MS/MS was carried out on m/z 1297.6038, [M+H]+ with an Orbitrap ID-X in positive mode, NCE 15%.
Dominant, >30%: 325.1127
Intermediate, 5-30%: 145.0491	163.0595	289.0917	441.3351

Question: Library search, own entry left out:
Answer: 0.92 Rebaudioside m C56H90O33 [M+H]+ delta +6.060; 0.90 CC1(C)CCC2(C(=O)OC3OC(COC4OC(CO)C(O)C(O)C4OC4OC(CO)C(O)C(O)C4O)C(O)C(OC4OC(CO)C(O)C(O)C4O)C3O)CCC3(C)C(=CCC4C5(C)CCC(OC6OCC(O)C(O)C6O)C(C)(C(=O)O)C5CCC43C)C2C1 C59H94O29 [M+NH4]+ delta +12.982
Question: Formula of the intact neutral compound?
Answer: C60H96O30
Question: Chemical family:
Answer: Terpene glycosides
Question: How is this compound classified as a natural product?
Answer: Terpenoids > Triterpenoids
Question: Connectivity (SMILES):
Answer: CC1(C)CCC2(C(=O)OC3OC(COC4OC(CO)C(O)C(O)C4OC4OC(CO)C(O)C(O)C4O)C(O)C(OC4OC(CO)C(O)C(O)C4O)C3O)CCC3(C)C(=CCC4C5(C)CCC(O)C(C)(C(=O)OC6OC(CO)C(O)C(O)C6O)C5CCC43C)C2C1
Question: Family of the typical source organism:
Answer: Caryophyllaceae
